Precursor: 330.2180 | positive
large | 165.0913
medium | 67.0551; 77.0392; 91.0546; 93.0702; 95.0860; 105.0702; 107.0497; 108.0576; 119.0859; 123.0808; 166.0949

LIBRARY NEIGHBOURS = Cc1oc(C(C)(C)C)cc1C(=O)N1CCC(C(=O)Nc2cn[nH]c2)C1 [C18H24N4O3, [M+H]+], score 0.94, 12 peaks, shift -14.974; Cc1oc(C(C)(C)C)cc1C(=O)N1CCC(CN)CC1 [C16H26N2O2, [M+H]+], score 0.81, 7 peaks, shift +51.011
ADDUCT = [M+H]+
CANDIDATE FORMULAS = C10H29FN7O2P (+0.9 ppm), C12H27N9S (-0.9 ppm), C19H27N3O2 (+1.2 ppm), C16H31N3O2S (-9.0 ppm); 20 CHNOPSFCl formulas within 10 ppm
FORMULA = C19H27N3O2
FRAGMENTS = 165.0913 C10H13O2+, 123.0808 C8H11O+, 95.0860 C7H11+
SMILES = Cc1cnn(C2CCCN(C(=O)c3cc(C(C)(C)C)oc3C)C2)c1
INSTRUMENT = Bruker timsTOF Pro 2
COLLISION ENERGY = 60 eV
CCS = 187.5
